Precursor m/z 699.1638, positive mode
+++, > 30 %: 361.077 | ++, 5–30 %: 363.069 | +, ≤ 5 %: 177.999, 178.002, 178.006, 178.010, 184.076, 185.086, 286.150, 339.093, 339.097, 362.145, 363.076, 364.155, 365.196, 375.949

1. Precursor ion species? [2M+Na]+
2. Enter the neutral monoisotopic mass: 338.0871
3. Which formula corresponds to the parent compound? C14H18N4O2S2
4. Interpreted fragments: 178.006 C7H4N3OS+
5. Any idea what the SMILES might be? CCc1nnc(NC(=O)N2CC(C)OC(c3ccsc3)C2)s1
6. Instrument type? Bruker timsTOF Pro 2
7. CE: stepped 20/40/60 eV
8. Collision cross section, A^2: 258.9
